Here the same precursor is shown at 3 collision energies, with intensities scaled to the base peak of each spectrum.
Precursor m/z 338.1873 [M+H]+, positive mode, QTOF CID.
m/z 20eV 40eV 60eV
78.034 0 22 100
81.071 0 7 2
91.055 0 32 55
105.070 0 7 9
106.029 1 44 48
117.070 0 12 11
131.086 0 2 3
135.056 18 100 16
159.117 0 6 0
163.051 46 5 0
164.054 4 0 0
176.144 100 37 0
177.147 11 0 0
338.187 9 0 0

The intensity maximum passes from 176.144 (C12H18N+) at low energy to 78.034 (C5H4N+) at high energy.
{"formula": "C20H23N3O2", "smiles": "CC1(c2ccccc2)CCCN(C(=O)CNC(=O)c2ccccn2)C1"}
